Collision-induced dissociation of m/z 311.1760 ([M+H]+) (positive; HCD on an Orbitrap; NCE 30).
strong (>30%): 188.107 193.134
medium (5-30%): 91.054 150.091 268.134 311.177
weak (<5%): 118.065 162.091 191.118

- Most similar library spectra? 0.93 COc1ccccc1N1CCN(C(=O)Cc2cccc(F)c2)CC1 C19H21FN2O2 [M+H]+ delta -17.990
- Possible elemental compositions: C11H24ClFN6O (+1.0 ppm), C19H22N2O2 (+1.9 ppm), C14H23ClN6 (+4.7 ppm); 14 CHNOPSFCl formulas within 5 ppm
- what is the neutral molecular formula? C19H22N2O2
- Are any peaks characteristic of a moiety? 91.054 = benzyl/tropylium
- Anyone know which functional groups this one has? amide, methoxy, aniline nitrogen, benzene ring, piperazine
- Resolved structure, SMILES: COc1ccccc1N1CCN(C(=O)Cc2ccccc2)CC1
- Give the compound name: PTGR2-IN-1
